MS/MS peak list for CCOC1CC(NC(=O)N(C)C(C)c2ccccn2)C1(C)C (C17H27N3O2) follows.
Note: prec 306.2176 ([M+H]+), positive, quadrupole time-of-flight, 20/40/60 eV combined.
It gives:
Abundant, > 30 %: 106.0653, 137.1074
Less abundant, 5–30 %: 78.0340, 80.0496
Low abundance, ≤ 5 %: 163.0857
